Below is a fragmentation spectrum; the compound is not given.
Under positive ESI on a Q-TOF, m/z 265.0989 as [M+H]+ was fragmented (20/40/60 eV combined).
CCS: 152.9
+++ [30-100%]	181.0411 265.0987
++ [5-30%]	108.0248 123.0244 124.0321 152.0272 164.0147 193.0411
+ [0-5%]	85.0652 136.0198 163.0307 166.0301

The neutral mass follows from [M+H]+ as 265.0989 - 1.0073 = 264.0916 Da.
26 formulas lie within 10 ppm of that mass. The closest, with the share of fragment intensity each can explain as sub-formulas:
C13H13FN2O3 +2.3 ppm, 100%
C9H12N8S +4.0 ppm, 92%
C7H14FN6O2P +6.2 ppm, 98%
C16H12N2O2 +6.6 ppm, 95%
Note: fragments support C13H13FN2O3 best. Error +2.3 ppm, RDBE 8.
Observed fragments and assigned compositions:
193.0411 C9H6FN2O2+, loss of C4H8O
181.0411 C8H6FN2O2+, loss of C5H8O
164.0147 C8H3FNO2+, loss of C5H11NO
85.0652 C5H9O+, loss of C8H5FN2O2
Hence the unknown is O=c1c2c(F)ccc(O)c2cnn1C1CCCOC1, corresponding to C13H13FN2O3.
